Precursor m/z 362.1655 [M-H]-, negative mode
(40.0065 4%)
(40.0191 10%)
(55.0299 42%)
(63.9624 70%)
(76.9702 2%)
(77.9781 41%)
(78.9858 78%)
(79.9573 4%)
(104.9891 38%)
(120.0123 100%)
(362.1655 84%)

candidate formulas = C17H25N5O2S (-0.3 ppm), C17H22F5N3 (-1.7 ppm), C12H26ClN9S (+2.0 ppm), C10H28ClFN7O2P (+3.6 ppm); 26 CHNOPSFCl formulas within 5 ppm
formula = C17H25N5O2S
fragments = 120.0123 C3H6NO2S-, 104.9891 C2H3NO2S-, 78.9858 CH3O2S-, 77.9781 CH2O2S-, 63.9624 O2S-
rdbe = 8
smiles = Cc1ccc(C2CCN(c3nnc(C(C)NS(C)(=O)=O)n3C)C2)cc1
instrument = Orbitrap ID-X, MSn scans merged into one pseudo-MS2
collision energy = NCE 20/30/40/60 merged
